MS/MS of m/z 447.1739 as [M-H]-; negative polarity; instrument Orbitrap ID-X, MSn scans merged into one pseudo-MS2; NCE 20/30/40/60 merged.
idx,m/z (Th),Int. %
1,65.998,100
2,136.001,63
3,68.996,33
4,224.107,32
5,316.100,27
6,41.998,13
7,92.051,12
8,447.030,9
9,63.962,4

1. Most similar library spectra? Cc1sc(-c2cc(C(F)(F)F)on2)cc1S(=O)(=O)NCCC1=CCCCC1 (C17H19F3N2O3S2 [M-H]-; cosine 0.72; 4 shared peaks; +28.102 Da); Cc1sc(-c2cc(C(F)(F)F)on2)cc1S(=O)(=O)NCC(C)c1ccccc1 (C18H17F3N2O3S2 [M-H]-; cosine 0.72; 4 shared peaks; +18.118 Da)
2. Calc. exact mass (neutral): 448.1821
3. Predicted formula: C26H28N2O3S
4. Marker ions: 41.998 = cyanate
5. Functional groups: amide, sulfonamide, benzene ring
6. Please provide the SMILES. O=C(CC(c1ccccc1)c1ccccc1)NCCS(=O)(=O)N1CCc2ccccc2C1
